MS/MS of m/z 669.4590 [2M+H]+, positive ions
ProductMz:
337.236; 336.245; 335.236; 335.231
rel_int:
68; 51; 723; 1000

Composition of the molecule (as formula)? C19H30N2O3. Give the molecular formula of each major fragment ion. 335.231 C19H31N2O3+. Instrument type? Bruker timsTOF Pro 2. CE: 20 eV. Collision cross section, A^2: 261.2.
